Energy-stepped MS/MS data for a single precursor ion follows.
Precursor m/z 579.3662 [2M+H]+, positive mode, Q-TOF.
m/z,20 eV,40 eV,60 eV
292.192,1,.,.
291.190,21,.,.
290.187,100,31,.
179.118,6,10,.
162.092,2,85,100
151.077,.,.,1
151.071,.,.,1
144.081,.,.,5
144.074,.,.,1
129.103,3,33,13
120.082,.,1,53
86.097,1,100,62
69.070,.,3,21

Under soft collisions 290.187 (C16H24N3O2+) leads; under hard collisions 162.092 (C10H12NO+) leads.
1. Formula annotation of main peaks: 290.187 C16H24N3O2+; 162.092 C10H12NO+; 129.103 C6H13N2O+; 120.082 C8H10N+; 86.097 C5H12N+; 69.070 C5H9+
2. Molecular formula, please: C16H23N3O2
3. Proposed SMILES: CC(=O)Nc1cccc(C(C)NC(=O)NCC2CCC2)c1
